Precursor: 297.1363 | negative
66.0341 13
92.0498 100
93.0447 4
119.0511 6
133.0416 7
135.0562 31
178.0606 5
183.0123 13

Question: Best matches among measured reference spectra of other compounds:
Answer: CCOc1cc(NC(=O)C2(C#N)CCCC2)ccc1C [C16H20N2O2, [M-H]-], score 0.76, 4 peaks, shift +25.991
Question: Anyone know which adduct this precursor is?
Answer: [M-H]-
Question: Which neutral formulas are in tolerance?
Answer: C16H18N4O2 (+2.0 ppm), C10H20F2N4O4 (-5.7 ppm), C11H18F4N4O (+6.4 ppm), C9H15FN10O (+7.2 ppm), C11H24FN2O4P (-7.4 ppm); 28 CHNOPSFCl formulas within 10 ppm
Question: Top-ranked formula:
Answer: C16H18N4O2
Question: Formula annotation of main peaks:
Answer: 178.0606 C8H8N3O2-; 135.0562 C7H7N2O-; 133.0416 C7H5N2O-; 92.0498 C6H6N-; 66.0341 C4H4N-
Question: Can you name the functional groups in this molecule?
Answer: amide; pyridine; pyrimidine
Question: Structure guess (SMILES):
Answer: c1(C(=O)NC(C)Cc2ccncc2)cc(=O)[nH]c(C2CC2)n1
Question: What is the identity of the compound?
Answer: 2-cyclopropyl-6-oxo-N-[1-(pyridin-4-yl)propan-2-yl]-1,6-dihydropyrimidine-4-carboxamide
Question: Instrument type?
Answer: Bruker timsTOF Pro 2
Question: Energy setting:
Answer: 60 eV
Question: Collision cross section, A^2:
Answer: 180.0
